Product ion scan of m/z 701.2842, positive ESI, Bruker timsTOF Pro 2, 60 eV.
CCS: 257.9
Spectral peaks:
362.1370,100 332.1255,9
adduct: [2M+Na]+
neutral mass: 339.1471
formula: C20H21NO4
fragments: 362.1370 C20H21NNaO4+, 332.1255 C19H19NNaO3+
rdbe: 11
smiles: COC(=O)c1ccccc1N(C)C(=O)CC1OCCc2ccccc21
